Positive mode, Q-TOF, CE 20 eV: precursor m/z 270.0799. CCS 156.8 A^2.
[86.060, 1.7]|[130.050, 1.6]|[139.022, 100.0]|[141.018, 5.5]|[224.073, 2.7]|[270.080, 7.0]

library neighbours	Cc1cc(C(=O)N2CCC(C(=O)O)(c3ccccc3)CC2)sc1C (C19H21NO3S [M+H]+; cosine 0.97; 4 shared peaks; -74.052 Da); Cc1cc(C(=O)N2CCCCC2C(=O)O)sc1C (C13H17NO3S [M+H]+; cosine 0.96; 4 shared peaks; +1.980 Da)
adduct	[M+H]+
formula	C12H15NO4S
precursor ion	C12H16NO4S+
smiles	Cc1cc(C(=O)N2CCOC(C(=O)O)C2)sc1C
name	4-(4,5-dimethylthiophene-2-carbonyl)morpholine-2-carboxylic acid
